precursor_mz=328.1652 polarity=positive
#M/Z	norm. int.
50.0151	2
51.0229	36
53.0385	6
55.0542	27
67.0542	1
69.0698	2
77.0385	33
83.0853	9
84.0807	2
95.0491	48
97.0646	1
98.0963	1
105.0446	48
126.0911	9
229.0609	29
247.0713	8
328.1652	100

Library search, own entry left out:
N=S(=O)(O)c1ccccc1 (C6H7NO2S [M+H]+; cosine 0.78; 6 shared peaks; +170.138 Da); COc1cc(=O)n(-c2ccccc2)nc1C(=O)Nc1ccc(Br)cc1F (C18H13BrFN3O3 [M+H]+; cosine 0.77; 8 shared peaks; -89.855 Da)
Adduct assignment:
[M+H]+
Formulas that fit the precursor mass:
C15H25ClF3NO (+0.8 ppm), C18H21N3O3 (-1.1 ppm), C13H21F4N3O2 (+2.9 ppm), C13H24F3N3OS (-4.0 ppm); 18 CHNOPSFCl formulas within 5 ppm
MolecularFormula:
C18H21N3O3
Which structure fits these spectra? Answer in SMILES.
COc1cc(=O)n(-c2ccccc2)nc1C(=O)N1CCC(C)CC1
Instrument:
Orbitrap ID-X, MSn scans merged into one pseudo-MS2
Energy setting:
NCE 20/40/45/60 merged
